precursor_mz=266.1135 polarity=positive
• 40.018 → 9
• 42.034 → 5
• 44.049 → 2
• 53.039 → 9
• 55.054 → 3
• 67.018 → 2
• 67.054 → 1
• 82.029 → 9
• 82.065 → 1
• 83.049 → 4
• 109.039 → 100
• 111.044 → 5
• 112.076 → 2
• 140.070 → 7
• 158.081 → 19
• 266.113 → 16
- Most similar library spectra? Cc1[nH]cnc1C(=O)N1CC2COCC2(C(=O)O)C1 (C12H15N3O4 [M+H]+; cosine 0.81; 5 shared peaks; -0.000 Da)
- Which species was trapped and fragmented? [M+H]+
- Theoretical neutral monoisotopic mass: 265.1063
- MolecularFormula: C12H15N3O4
- SMILES: O1CC2CN(C(=O)c3cn[nH]c3C)CC2(C(=O)O)C1
- MS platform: Orbitrap ID-X, MSn scans merged into one pseudo-MS2
- Collision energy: NCE 20/30/40/60 merged
